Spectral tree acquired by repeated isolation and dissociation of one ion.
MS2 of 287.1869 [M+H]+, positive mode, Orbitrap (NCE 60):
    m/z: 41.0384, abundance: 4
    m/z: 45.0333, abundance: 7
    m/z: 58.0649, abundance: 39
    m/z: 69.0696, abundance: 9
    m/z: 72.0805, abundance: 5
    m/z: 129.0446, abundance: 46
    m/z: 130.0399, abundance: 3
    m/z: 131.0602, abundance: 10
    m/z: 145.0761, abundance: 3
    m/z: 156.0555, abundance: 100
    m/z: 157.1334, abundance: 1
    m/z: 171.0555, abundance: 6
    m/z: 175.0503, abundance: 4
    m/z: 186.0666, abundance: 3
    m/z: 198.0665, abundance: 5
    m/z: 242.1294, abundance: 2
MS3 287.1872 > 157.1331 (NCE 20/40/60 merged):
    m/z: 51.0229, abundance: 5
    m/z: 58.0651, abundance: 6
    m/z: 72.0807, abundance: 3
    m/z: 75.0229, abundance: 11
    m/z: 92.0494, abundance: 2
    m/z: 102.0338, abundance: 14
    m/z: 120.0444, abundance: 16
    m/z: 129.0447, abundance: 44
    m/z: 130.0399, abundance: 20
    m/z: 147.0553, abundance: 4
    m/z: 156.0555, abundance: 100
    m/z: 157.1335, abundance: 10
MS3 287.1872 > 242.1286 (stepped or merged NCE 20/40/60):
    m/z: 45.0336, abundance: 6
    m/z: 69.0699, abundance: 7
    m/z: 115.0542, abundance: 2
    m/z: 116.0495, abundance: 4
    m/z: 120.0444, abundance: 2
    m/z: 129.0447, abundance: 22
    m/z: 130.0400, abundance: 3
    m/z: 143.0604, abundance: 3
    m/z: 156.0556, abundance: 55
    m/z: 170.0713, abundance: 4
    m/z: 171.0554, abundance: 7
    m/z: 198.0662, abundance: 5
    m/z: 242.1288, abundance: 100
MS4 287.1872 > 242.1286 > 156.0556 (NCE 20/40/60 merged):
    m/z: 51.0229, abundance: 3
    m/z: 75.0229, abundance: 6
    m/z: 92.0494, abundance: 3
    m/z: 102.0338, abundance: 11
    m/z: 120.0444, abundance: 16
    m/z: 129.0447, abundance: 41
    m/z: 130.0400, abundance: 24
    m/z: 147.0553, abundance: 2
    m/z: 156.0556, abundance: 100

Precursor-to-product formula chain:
C16H23N4O+ -(C8H6N2)-> C8H17N2O+
C16H23N4O+ -(C2H7N)-> C14H16N3O+ -(C5H10O)-> C9H6N3+
1. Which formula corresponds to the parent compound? C16H22N4O
2. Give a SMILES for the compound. CC(C)C(CN(C)C)NC(=O)c1nncc2ccccc12
3. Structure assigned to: N-[1-(dimethylamino)-3-methylbutan-2-yl]phthalazine-1-carboxamide
